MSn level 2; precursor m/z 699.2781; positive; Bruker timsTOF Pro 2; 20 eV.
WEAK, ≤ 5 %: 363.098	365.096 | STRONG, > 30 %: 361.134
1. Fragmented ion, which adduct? [2M+Na]+
2. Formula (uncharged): C17H20F2N2O3
